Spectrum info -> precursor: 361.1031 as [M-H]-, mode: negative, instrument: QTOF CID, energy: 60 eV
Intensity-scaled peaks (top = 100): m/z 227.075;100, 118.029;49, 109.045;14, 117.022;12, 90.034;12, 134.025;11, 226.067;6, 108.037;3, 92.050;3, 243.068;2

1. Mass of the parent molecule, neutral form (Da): 362.1100
2. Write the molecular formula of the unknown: C18H19FN2O3S
3. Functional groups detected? amide; sulfonamide; benzene ring; pyrrolidine; aryl fluoride
4. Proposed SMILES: Cc1cc(C(=O)Nc2ccc(S(=O)(=O)N3CCCC3)cc2)ccc1F
5. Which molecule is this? 4-fluoro-3-methyl-N-[4-(pyrrolidine-1-sulfonyl)phenyl]benzamide
